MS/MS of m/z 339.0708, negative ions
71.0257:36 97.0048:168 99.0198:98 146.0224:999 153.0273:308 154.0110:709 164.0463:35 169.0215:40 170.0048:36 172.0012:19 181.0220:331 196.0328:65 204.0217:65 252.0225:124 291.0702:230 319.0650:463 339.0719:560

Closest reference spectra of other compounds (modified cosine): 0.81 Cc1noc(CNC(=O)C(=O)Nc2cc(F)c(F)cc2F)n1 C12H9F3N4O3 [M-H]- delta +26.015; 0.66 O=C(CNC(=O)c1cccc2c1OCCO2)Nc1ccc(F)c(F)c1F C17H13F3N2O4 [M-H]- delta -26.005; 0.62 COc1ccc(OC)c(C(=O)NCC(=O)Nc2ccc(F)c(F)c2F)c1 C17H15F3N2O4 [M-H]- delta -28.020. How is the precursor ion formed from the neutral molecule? [M-H]-. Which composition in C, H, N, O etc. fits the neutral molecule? C14H11F3N4O3. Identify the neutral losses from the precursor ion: FH (hydrogen fluoride) to 319.0650. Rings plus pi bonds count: 10. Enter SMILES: O=C(NCc1nc(C2CC2)no1)C(=O)Nc1ccc(F)c(F)c1F. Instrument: Bruker timsTOF Pro 2. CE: 20 eV. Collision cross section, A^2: 179.5.
